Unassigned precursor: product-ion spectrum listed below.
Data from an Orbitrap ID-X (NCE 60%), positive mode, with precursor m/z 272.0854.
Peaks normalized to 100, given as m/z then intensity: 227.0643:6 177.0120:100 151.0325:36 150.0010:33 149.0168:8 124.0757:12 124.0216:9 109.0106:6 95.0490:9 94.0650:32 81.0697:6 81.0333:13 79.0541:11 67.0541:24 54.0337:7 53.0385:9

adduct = [M+H]+
formula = C14H13N3OS
smiles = O=c1c2c([nH]n1-c1nc3ccccc3s1)CCCC2
